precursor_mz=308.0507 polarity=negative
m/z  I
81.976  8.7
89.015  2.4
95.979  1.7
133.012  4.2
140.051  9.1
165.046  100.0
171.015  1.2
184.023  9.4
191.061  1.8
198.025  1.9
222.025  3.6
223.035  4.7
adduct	[M-H]-
formula	C16H11N3O2S
smiles	Cc1cc(C(=O)Nc2sc(-c3ccccc3)cc2C#N)on1
instrument	Bruker timsTOF Pro 2
collision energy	60 eV
ccs	173.1
